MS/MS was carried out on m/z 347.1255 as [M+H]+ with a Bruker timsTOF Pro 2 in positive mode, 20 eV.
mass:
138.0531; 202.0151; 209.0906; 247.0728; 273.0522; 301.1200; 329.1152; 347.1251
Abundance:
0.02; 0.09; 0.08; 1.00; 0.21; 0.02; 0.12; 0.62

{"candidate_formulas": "C15H23FN2O2S2 (-0.8 ppm), C13H25F2O4PS (+0.9 ppm), C12H21F3N2O4S (+2.3 ppm), C13H20FN4O4P (-6.9 ppm); 86 CHNOPSFCl formulas within 10 ppm", "formula": "C12H21F3N2O4S", "precursor_ion": "C12H22F3N2O4S+", "fragments": "329.1152 C12H20F3N2O3S+; 273.0522 C8H12F3N2O3S+; 247.0728 C7H14F3N2O2S+", "smiles": "CC(C)C(O)C(=O)N1CC(C(F)(F)F)C(S(=O)(=O)N(C)C)C1"}
